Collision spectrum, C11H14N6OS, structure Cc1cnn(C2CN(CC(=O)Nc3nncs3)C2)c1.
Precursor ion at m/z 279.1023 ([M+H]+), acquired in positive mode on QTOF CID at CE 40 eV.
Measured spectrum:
strong (>30%): 114.0123 121.0766
medium (5-30%): 95.0608 96.0450 102.0123 127.9918 140.0284 150.1032
weak (<5%): 68.0496 83.0610 84.9859 94.0656 123.0920 169.0548
CCS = 165.3
